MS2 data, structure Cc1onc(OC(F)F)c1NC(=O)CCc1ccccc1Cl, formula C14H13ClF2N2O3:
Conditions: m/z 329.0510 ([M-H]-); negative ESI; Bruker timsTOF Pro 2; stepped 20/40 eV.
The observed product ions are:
207.0224 100; 329.0524 19; 234.0331 12; 123.0195 7; 279.0550 5; 190.0435 4
